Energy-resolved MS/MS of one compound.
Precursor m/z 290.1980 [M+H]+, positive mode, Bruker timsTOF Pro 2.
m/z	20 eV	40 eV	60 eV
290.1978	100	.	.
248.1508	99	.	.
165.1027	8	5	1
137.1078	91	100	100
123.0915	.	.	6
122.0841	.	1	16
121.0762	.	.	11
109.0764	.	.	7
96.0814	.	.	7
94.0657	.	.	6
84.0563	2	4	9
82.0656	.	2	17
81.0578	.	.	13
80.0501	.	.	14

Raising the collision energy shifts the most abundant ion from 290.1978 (C15H24N5O+) to 137.1078 (C8H13N2+).
Give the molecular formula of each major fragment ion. 248.1508 C12H18N5O+, 137.1078 C8H13N2+, 122.0841 C7H10N2+, 121.0762 C7H9N2+, 80.0501 C5H6N+
Formula: C15H23N5O
Identify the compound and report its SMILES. Cc1nn(C)c(C)c1C(C)C(=O)Nc1ccnn1C(C)C
